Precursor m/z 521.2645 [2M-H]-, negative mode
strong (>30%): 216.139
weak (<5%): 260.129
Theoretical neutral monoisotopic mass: 261.1365. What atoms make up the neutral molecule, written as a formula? C15H19NO3. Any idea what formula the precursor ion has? C30H37N2O6-. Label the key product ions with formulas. 216.139 C14H18NO-. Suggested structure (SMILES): CCN(CC1CC1)C(=O)c1cccc(CC(=O)O)c1. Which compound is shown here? 2-{3-[(cyclopropylmethyl)(ethyl)carbamoyl]phenyl}acetic acid. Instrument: Bruker timsTOF Pro 2. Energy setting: 40 eV. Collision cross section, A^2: 236.8.
